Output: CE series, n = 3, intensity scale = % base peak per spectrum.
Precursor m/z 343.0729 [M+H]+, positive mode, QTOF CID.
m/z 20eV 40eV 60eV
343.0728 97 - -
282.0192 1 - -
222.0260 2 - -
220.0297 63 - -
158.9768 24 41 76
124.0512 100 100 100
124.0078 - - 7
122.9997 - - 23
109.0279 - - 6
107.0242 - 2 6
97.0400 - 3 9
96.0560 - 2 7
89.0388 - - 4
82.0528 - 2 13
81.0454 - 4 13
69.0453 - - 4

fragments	220.0297 C9H12Cl2NO+, 158.9768 C7H5Cl2+, 124.0512 C5H6N3O+, 122.9997 C7H4Cl+, 82.0528 C4H6N2+, 81.0454 C4H5N2+
formula	C14H16Cl2N4O2
smiles	Cn1cc(NC(=O)N(CCO)Cc2ccc(Cl)c(Cl)c2)cn1
name	1-[(3,4-dichlorophenyl)methyl]-1-(2-hydroxyethyl)-3-(1-methyl-1H-pyrazol-4-yl)urea
